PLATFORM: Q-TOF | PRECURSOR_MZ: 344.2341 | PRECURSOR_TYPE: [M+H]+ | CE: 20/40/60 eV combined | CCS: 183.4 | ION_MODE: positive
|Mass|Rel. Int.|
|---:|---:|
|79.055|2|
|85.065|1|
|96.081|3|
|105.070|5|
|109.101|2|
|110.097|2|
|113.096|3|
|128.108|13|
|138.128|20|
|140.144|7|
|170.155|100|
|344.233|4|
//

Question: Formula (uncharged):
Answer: C20H29N3O2
Question: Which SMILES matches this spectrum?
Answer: C(C)CC1(COC)CCCN1Cc1nc(Cc2ccccc2C)no1
